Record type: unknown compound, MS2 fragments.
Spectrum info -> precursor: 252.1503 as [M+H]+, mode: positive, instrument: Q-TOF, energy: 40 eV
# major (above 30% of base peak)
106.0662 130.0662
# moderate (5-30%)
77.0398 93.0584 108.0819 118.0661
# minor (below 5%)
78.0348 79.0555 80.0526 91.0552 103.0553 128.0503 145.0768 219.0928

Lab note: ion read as [M+H]+, so M = 252.1503 - 1.0073 = 251.1430 Da.
Against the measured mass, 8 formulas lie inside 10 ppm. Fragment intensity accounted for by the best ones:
C13H18FN3O -1.5 ppm, 98%
C16H17N3 +3.1 ppm, 98%
C15H22ClN -4.2 ppm, 74%
C6H15F2N9 +4.7 ppm, 94%
Result: C16H17N3 (+3.1 ppm, RDBE 10). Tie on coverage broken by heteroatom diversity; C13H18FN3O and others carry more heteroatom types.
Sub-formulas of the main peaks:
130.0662 C9H8N+, loss of C7H10N2
118.0661 C8H8N+, loss of C8H10N2
108.0819 C7H10N+, loss of C9H8N2
106.0662 C7H8N+, loss of C9H10N2
93.0584 C6H7N+, loss of C10H11N2
78.0348 C5H4N+, loss of C11H14N2
77.0398 C6H5+, loss of C10H13N3; phenyl
Substructures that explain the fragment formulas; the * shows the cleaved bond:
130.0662 *Cc1cc2ccccc2[nH]1
118.0661 *c1cc2ccccc2[nH]1
108.0819 *Cc1cccnc1C
106.0662 *Cc1cccnc1C
The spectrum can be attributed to [(1H-indol-2-yl)methyl][(2-methylpyridin-3-yl)methyl]amine, C16H17N3, Cc1ncccc1CNCc1cc2ccccc2[nH]1.
